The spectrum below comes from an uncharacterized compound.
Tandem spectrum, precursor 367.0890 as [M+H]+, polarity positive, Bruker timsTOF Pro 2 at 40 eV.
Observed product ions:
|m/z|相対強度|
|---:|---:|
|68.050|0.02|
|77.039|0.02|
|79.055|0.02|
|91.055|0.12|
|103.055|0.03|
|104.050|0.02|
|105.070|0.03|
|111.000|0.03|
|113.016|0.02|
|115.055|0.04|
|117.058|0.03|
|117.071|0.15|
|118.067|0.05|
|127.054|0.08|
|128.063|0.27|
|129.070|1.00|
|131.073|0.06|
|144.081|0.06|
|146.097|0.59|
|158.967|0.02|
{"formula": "C17H19ClN2O3S", "smiles": "COc1ccc(Cl)cc1S(=O)(=O)NC1CNCC1c1ccccc1"}
